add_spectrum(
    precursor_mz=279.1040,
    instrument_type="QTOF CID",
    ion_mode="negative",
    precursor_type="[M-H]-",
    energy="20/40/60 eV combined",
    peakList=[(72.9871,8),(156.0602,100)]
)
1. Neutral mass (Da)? 280.1106
2. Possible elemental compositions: C11H16N6OS (+2.3 ppm), C9H21N4O2PS (-3.6 ppm), C13H17ClN4O (+7.8 ppm); 27 CHNOPSFCl formulas within 10 ppm
3. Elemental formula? C11H16N6OS
4. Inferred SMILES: c1(NC(=O)Nc2cnn(C)c2)nnc(CC(C)C)s1
5. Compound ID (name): 1-(1-methyl-1H-pyrazol-4-yl)-3-[5-(2-methylpropyl)-1,3,4-thiadiazol-2-yl]urea
